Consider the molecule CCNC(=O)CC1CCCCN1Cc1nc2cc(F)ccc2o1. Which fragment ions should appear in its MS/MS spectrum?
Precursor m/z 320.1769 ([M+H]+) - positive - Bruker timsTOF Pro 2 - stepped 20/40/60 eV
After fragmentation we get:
data = [
    (233.110, 100, "C13H14FN2O+"),
    (96.082, 25, "C6H10N+"),
    (150.036, 23, "C8H5FNO+"),
    (320.177, 6, "C17H23FN3O2+"),
    (122.041, 5, "C7H5FN+"),
    (183.150, 5, "C10H19N2O+")
]
